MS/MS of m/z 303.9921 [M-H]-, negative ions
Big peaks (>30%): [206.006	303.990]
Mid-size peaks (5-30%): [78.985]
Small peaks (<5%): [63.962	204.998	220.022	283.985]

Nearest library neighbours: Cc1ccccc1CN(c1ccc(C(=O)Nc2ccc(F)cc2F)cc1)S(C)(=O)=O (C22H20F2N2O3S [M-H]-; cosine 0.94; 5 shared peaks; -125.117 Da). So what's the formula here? C11H9F2NO3S2. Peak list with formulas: 283.985 C11H7FNO3S2-. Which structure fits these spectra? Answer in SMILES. CS(=O)(=O)Nc1sccc1Oc1ccc(F)cc1F. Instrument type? Orbitrap ID-X. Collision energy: NCE 15%.
